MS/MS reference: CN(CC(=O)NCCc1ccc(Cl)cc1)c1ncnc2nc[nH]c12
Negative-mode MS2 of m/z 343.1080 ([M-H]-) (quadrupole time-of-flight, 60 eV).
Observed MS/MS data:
HIGH (above 30% of base peak): m/z 117.0200,118.0278,146.0464
MID (5-30%): m/z 133.0392,144.0311,148.0626,160.0627,162.0782
CCS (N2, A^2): 173.3
